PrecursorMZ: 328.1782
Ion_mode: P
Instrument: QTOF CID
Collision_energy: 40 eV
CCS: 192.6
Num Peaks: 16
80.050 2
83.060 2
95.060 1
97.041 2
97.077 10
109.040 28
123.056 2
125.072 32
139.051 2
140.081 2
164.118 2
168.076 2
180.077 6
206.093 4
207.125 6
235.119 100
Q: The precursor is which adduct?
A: [M+H]+
Q: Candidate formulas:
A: C14H22FN5O3 (+0.8 ppm), C17H21N5O2 (+4.3 ppm), C14H25N5O2S (-6.0 ppm), C16H25NO6 (+8.4 ppm); 28 CHNOPSFCl formulas within 10 ppm
Q: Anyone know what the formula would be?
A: C17H21N5O2
Q: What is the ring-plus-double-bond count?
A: 10
Q: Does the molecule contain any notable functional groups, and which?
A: amide, tertiary amine, pyridine, piperazine
Q: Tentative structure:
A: O=C(c1nc(C2CC2)no1)N1CCN(CCc2ccncc2)CC1
